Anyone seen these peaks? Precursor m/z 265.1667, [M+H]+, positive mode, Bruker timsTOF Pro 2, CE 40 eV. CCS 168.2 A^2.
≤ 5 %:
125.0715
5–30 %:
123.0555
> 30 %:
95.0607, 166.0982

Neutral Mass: 264.1586
Formula: C13H20N4O2
Precursor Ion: C13H21N4O2+
Groups: amide, lactam, piperazine, pyrazole
Smiles: CCCC1C(=O)NCCN1C(=O)Cc1cnn(C)c1
